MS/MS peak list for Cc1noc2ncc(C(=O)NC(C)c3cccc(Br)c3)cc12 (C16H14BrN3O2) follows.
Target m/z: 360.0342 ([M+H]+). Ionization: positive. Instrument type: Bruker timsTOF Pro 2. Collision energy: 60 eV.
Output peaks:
| mz | Relative intensity |
| --- | --- |
| 133.0403 | 474 |
| 124.0400 | 326 |
| 106.0294 | 631 |
| 105.0457 | 499 |
| 104.0625 | 999 |
| 103.0549 | 297 |
| 78.0475 | 234 |
| 78.0347 | 693 |
Ion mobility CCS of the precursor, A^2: 183.1
